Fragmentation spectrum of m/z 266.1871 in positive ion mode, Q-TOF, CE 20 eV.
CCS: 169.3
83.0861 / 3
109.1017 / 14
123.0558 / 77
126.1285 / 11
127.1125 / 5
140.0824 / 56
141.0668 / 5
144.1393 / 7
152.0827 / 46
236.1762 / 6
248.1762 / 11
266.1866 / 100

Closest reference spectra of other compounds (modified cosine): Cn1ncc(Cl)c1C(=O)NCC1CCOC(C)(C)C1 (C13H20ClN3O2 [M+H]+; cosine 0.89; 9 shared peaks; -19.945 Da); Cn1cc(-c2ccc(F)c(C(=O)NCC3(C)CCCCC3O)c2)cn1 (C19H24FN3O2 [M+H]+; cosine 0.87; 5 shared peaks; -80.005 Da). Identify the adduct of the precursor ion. [M+H]+. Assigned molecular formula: C14H23N3O2. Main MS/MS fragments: 152.0827 C7H10N3O+; 140.0824 C6H10N3O+; 123.0558 C6H7N2O+. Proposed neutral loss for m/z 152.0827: C7H14O. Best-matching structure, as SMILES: CCc1nc(C(=O)NCC2CCOC2C(C)C)c[nH]1.
